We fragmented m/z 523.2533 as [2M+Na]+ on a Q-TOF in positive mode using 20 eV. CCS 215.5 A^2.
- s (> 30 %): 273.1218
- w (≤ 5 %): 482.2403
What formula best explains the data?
C13H18N2O3
What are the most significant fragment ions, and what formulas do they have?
273.1218 C13H18N2NaO3+
